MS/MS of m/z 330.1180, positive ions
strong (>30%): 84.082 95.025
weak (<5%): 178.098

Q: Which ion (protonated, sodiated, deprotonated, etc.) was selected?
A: [M+H]+
Q: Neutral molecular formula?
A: C13H14F3N5O2
Q: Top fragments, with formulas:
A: 84.082 C5H10N+
Q: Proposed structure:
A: n1nc(CC(F)(F)F)oc1C1CCCCN1C(=O)c1cn[nH]c1
Q: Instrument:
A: Bruker timsTOF Pro 2
Q: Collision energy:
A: 40 eV
Q: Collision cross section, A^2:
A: 170.5
